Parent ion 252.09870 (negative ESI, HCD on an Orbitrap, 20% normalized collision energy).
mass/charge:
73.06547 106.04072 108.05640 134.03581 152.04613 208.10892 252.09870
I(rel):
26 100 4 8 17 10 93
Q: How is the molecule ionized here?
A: [M-H]-
Q: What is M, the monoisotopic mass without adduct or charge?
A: 253.1063
Q: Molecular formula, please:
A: C11H15N3O4
Q: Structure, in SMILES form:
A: CC(C)(C)OC(=O)N1Cc2[nH]ncc2C1C(=O)O
Q: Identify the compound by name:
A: (R)-5-(TERT-BUTOXYCARBONYL)-2,4,5,6-TETRAHYDROPYRROLO[3,4-C]PYRAZOLE-4-CARBOXYLIC ACID
